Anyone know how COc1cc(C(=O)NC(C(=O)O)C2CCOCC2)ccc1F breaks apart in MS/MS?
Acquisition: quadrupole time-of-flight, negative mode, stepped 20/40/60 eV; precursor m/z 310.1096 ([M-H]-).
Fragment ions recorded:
310.1097 = 1.00 <C15H17FNO5->; 266.1194 = 0.92 <C14H17FNO3->; 110.0170 = 0.58 <C6H3FO->; 125.0410 = 0.28 <C7H6FO->
168.0465 = 0.13 <C8H7FNO2->; 89.0028 = 0.11 <C6HO->; 90.0105 = 0.08 <C6H2O->; 139.0204 = 0.05 <C7H4FO2->
250.0881 = 0.05 <C13H13FNO3->
